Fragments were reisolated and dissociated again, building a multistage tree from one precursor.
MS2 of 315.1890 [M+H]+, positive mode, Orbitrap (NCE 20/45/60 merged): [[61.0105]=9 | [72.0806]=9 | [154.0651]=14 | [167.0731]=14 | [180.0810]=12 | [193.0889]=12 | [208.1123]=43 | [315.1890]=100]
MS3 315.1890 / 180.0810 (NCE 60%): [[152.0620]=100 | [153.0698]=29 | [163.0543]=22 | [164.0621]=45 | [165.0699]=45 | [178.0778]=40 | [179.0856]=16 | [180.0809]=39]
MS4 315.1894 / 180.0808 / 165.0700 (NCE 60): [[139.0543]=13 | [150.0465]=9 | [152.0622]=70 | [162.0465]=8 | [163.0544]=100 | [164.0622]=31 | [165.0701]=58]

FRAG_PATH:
C19H27N2S+, minus C6H17NS gives C13H10N+, minus HN gives C13H9+
Elemental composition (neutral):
C19H26N2S
Compound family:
Quinolines and derivatives / Indoloquinolines
Give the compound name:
pergolide
Propose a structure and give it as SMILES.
CCCN1CC(CSC)CC2c3cccc4[nH]cc(c34)CC21
